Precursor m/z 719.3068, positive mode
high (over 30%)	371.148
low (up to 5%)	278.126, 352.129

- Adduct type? [2M+Na]+
- Proposed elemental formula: C20H20N4O2
- What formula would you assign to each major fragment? 371.148 C20H20N4NaO2+, 278.126 C15H17N3NaO+
- Putative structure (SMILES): NC(=O)CN(Cc1ccccc1)c1cccc(NC(=O)c2ccc[nH]2)c1
- Which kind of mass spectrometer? Bruker timsTOF Pro 2
- Which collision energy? 40 eV
- CCS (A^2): 270.2
